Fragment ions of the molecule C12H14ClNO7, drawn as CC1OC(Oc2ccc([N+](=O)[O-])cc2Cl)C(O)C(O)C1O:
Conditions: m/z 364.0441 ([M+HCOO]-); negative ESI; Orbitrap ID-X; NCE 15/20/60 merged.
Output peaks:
44.9978	11	CHO2-
136.0038	3	C6H2NO3-
141.9826	5	C6H3ClO2-
171.9807	100	C6H3ClNO3-
